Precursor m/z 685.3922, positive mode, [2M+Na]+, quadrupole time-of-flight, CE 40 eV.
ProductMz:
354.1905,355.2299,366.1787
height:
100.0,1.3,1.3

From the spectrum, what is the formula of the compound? C17H25N5O2.
